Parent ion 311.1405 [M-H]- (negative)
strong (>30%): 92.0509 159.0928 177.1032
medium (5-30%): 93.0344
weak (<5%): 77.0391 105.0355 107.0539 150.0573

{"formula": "C18H20N2O3", "fragments": "105.0355 C7H5O-, 93.0344 C6H5O-", "smiles": "NC(=O)CCCNC(=O)C(Oc1ccccc1)c1ccccc1", "name": "4-(2-phenoxy-2-phenylacetamido)butanamide", "instrument": "Bruker timsTOF Pro 2", "collision_energy": "20/40/60 eV combined", "ccs": "177.0"}
